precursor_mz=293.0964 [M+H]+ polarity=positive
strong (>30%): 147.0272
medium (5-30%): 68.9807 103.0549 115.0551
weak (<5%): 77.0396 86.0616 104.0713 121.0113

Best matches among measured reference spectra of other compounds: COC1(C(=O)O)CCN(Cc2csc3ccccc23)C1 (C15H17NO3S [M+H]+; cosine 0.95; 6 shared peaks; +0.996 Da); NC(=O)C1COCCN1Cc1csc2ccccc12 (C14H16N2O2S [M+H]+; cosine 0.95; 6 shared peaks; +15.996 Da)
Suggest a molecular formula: C14H16N2O3S
Which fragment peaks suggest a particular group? 77.0396 = phenyl
Which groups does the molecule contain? alcohol; urea; benzene ring; thiophene
Propose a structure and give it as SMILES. O=C(NCc1cc2ccccc2s1)NC1COCC1O
Instrument: Bruker timsTOF Pro 2
Which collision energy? 60 eV
CCS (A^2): 164.3
